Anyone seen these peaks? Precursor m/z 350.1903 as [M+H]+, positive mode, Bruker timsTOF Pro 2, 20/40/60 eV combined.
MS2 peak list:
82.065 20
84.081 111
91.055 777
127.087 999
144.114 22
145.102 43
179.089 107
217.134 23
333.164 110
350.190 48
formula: C18H27N3O2S
name: 4-[2-(benzylsulfanyl)-3-methylbutanamido]piperidine-1-carboxamide
smiles: CC(C)C(SCc1ccccc1)C(=O)NC1CCN(C(N)=O)CC1
